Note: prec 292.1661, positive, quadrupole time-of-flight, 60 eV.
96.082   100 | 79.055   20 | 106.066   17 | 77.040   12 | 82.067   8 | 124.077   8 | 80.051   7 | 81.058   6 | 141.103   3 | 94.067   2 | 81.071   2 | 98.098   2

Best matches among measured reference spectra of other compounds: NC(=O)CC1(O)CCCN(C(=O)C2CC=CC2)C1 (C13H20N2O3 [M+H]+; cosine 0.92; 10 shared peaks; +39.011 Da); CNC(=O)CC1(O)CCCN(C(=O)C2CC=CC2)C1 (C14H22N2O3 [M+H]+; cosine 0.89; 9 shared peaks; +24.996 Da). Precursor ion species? [M+H]+. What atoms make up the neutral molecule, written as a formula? C15H21N3O3. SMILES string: NC(=O)CC1(O)CCCN(C(=O)c2[nH]ccc2C2CC2)C1.
